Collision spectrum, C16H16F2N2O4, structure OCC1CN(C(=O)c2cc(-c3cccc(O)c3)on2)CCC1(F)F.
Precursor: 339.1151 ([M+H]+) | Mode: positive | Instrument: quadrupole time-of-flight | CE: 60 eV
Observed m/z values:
121.029,100%
93.034,57%
188.035,45%
77.039,42%
132.045,40%
104.050,39%
85.045,17%
107.049,16%
65.039,11%
105.034,10%
91.055,7%
143.036,6%
Collision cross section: 176.9
